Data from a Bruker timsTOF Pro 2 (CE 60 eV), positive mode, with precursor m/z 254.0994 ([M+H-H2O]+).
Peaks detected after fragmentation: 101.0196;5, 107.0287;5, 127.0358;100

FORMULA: C13H15F2NO3
SMILES: CCC(=O)N(CCC(=O)O)Cc1cccc(F)c1F
